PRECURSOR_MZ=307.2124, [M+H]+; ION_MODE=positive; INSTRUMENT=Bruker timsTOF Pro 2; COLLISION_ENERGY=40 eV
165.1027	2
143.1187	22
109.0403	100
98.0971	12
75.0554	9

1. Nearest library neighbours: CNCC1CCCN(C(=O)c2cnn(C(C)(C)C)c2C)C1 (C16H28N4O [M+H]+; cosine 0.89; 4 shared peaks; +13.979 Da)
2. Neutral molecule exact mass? 306.2056
3. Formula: C16H26N4O2
4. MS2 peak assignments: 143.1187 C7H15N2O+; 109.0403 C5H5N2O+; 98.0971 C6H12N+
5. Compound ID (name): 2-[1-(1-tert-butyl-5-methyl-1H-pyrazol-4-yl)-N-cyclopentylformamido]acetamide
6. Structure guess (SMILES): Cc1c(C(=O)N(CC(N)=O)C2CCCC2)cnn1C(C)(C)C
